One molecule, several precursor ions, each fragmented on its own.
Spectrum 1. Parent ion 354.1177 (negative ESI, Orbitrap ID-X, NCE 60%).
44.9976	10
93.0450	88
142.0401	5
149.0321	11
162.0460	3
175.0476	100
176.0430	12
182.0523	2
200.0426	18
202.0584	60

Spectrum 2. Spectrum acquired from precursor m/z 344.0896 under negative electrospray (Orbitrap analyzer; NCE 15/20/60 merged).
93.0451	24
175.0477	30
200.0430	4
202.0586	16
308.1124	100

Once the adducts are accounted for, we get 309.1195 from 354.1177 as [M+HCOO]-; 309.1202 from 344.0896 as [M+Cl]-.
Formula: C14H14F3N5
Fragments: from the [M+HCOO]- precursor, 202.0584 C8H7F3N3-; 200.0426 C8H5F3N3-; 176.0430 C6H5F3N3-; 175.0476 C7H6F3N2-; 93.0450 C5H5N2-
Smiles: Cc1nc(NC2CN(c3ccccn3)C2)cc(C(F)(F)F)n1
